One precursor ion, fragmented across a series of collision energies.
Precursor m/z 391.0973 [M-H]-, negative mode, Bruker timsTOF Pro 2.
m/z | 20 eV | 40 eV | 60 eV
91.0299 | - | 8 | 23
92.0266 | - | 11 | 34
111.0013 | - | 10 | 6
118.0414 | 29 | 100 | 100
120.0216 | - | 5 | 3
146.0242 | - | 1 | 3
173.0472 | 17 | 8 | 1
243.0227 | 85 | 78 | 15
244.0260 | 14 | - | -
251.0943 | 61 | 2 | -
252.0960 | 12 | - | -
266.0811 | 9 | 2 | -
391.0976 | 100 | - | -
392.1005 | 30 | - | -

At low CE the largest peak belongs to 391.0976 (C21H16ClN4O2-); by high CE, 118.0414 (C6H4N3-) is largest.
Q: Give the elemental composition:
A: C21H17ClN4O2
Q: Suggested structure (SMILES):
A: c1(CNC(=O)c2ccccc2OCc2ccc(Cl)cc2)nnc2ccccn12
